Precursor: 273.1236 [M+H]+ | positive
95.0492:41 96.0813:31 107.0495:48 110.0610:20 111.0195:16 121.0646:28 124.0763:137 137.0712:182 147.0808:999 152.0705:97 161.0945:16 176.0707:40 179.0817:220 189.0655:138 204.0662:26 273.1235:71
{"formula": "C15H16N2O3", "fragments": "179.0817 C9H11N2O2+, 176.0707 C10H10NO2+, 147.0808 C10H11O+, 137.0712 C7H9N2O+, 107.0495 C7H7O+, 96.0813 C6H10N+, 95.0492 C6H7O+", "smiles": "O=C(CC(c1ccc(O)cc1)C1CC1)Nc1cnoc1", "name": "3-cyclopropyl-3-(4-hydroxyphenyl)-N-(1,2-oxazol-4-yl)propanamide", "instrument": "Bruker timsTOF Pro 2", "collision_energy": "20 eV", "ccs": "167.7"}
